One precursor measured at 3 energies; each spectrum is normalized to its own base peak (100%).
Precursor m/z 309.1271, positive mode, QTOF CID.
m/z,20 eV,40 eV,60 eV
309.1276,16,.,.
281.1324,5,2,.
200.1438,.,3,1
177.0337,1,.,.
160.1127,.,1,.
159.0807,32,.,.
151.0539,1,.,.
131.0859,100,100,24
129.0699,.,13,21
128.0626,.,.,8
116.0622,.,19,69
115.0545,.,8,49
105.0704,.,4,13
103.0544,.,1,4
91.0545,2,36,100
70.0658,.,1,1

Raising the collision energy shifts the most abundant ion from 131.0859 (C10H11+) to 91.0545 (C7H7+).
{"adduct": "[M+H]+", "fragments": "159.0807 C11H11O+, 131.0859 C10H11+, 129.0699 C10H9+, 116.0622 C9H8+, 115.0545 C9H7+, 105.0704 C8H9+, 91.0545 C7H7+", "formula": "C15H20N2O3S", "smiles": "Cc1cccc(C2(C(=O)N3CCC(S(N)(=O)=O)C3)CC2)c1"}
